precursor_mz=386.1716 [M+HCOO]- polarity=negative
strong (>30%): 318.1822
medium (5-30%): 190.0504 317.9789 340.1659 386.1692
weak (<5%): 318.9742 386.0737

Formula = C19H23N3O3
Fragments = 340.1659 C19H22N3O3-, 190.0504 C10H8NO3-
Smiles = N1(c2ccccc2)CCN(C(=O)COc2c(C)n(C)ccc2=O)CC1
Instrument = Orbitrap ID-X
Collision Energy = NCE 20
